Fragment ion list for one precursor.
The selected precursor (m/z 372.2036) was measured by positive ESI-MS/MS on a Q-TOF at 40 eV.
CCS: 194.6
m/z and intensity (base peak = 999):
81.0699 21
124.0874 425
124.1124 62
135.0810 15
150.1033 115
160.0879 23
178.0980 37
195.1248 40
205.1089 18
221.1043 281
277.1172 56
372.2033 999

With [M+H]+ as the ion type, we get M = 372.2036 - 1.0073 = 371.1963.
Of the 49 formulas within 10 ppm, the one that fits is C19H25N5O3 (+1.6 ppm, RDBE 10).
What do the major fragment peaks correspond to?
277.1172 C12H15N5O3+, loss of C7H11
221.1043 C10H13N4O2+, loss of C9H13NO
195.1248 C9H15N4O+, loss of C10H11NO2
178.0980 C9H12N3O+, loss of C10H14N2O2
150.1033 C8H12N3+, loss of C11H14N2O3
124.1124 C8H14N+, loss of C11H12N4O3
124.0874 C6H10N3+, loss of C13H16N2O3
Proposed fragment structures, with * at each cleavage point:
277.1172 *C1C(=O)N(C2CCN(c3cc(C)nn3C)C2=O)C(=O)N1*
195.1248 *N(*)C1CCN(c2cc(C)nn2C)C1=O
178.0980 *C1CCN(c2cc(C)nn2C)C1=O
124.1124 *C1CC2CCCCC2N1*
Top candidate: 2-[1-(1,3-dimethyl-1H-pyrazol-5-yl)-2-oxopyrrolidin-3-yl]-decahydro-1H-imidazo[1,5-a]indole-1,3-dione, C19H25N5O3, SMILES Cc1cc(N2CCC(N3C(=O)C4CC5CCCCC5N4C3=O)C2=O)n(C)n1
